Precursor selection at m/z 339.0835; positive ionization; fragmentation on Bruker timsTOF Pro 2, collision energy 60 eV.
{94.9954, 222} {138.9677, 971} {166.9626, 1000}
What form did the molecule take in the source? [M+H]+. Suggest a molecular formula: C15H18N2O3S2. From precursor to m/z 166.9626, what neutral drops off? C8H16N2O2. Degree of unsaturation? 8. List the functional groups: carboxylic acid; amide; tertiary amine; piperazine; thiophene. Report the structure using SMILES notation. O=C(O)CCCN1CCN(C(=O)c2cc3sccc3s2)CC1.
